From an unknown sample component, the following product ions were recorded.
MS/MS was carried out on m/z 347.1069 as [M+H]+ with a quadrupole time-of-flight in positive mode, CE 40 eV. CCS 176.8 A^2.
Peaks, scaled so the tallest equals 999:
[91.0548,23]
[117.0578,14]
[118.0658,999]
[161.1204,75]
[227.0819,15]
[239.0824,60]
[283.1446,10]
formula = C17H18N2O4S
smiles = CC(C)C1CN(S(=O)(=O)c2cc(C(=O)O)ccn2)c2ccccc21
